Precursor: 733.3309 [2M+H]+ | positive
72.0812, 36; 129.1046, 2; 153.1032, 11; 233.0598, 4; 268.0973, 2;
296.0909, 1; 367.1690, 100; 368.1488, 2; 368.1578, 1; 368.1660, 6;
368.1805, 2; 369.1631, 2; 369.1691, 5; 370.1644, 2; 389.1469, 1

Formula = C18H26N2O4S
Fragments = 153.1032 C8H13N2O+, 72.0812 C4H10N+
Smiles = Cc1cc(C)c(C)c(S(=O)(=O)CC(=O)NCC(=O)N2CCCC2)c1C
Instrument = Bruker timsTOF Pro 2
Collision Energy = 40 eV
Ccs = 274.8
